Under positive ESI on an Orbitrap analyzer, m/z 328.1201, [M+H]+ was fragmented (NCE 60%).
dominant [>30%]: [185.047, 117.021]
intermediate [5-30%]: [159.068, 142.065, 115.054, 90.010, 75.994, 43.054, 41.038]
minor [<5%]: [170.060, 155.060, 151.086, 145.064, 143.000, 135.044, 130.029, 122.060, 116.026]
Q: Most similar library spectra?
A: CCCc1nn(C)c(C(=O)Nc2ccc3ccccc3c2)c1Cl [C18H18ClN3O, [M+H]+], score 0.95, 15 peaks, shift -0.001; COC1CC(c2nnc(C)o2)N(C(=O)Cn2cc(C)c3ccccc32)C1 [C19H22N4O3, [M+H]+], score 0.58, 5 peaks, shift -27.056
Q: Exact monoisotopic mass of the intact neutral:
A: 327.1138
Q: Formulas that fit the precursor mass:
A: C12H19F2NO7 (-0.4 ppm), C10H19ClF5N3O (-2.6 ppm), C18H18ClN3O (-3.1 ppm), C12H23Cl2N3O3 (+3.6 ppm), C11H17F4N5S (-3.8 ppm); 25 CHNOPSFCl formulas within 5 ppm
Q: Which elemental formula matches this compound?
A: C18H18ClN3O
Q: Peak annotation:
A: 185.047 C8H10ClN2O+; 159.068 C7H12ClN2+; 142.065 C10H8N+; 117.021 C4H6ClN2+; 41.038 C3H5+
Q: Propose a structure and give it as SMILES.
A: CCCc1nn(C)c(C(=O)Nc2cccc3ccccc23)c1Cl
